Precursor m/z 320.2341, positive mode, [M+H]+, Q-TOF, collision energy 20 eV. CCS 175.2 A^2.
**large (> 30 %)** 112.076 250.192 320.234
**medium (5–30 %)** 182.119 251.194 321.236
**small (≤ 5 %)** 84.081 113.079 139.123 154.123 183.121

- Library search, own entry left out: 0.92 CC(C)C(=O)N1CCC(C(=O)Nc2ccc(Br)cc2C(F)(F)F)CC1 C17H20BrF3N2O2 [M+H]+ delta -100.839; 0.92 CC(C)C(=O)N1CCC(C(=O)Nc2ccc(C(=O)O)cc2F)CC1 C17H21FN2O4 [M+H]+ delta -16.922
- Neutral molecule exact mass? 319.2260
- Candidate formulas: C18H29N3O2 (+2.7 ppm), C11H26FN9O (+7.5 ppm), C13H27F2N7 (-8.7 ppm); 10 CHNOPSFCl formulas within 10 ppm
- Formula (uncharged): C18H29N3O2
- Can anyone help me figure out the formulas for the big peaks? 250.192 C14H24N3O+, 182.119 C10H16NO2+, 112.076 C6H10NO+
- Any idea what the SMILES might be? CC(C)C(=O)N1CCC(C(=O)N(CCC#N)CC2CCC2)CC1
- What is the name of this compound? N-(2-cyanoethyl)-N-(cyclobutylmethyl)-1-(2-methylpropanoyl)piperidine-4-carboxamide
